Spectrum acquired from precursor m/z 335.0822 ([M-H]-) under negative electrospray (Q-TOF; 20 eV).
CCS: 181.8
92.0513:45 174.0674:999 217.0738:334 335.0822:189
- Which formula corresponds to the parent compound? C14H16N4O4S
- Fragment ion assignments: 217.0738 C10H9N4O2-, 174.0674 C9H8N3O-, 92.0513 C6H6N-
- Number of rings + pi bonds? 9
- Deduced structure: O=C(NC1CCS(=O)(=O)C1)C1=NN(c2ccccc2)C(=O)CN1
